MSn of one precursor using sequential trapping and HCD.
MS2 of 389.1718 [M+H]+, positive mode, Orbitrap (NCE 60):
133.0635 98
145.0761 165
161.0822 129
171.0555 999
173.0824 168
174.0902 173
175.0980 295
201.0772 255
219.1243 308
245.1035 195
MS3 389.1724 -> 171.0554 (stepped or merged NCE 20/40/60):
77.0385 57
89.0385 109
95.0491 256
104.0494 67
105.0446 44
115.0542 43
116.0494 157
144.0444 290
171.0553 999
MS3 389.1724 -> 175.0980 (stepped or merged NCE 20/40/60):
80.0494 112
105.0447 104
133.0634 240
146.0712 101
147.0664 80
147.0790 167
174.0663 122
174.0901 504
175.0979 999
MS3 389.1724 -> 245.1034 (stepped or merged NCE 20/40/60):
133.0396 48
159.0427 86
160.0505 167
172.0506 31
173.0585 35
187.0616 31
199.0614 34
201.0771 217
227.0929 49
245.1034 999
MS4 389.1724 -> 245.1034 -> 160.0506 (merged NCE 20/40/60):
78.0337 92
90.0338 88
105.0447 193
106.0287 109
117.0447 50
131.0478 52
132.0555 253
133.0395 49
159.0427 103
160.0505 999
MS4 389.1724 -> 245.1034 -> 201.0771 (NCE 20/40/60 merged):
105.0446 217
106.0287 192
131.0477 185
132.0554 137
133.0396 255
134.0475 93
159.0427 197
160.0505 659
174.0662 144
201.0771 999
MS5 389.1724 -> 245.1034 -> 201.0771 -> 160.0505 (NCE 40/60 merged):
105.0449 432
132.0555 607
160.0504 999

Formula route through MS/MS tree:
C21H21N6O2+ -(C11H14N4O)-> C10H7N2O+
C21H21N6O2+ -(C12H10N2O2)-> C9H11N4+
C21H21N6O2+ -(C9H8N2)-> C12H13N4O2+ -(C4H7NO)-> C8H6N3O+
C21H21N6O2+ -(C9H8N2)-> C12H13N4O2+ -(C2H4O)-> C10H9N4O+ -(C2H3N)-> C8H6N3O+
Molecular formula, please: C21H20N6O2. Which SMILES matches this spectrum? O=C(Nc1ccc2nc(N3CCOCC3)[nH]c2c1)c1cn[nH]c1-c1ccccc1.
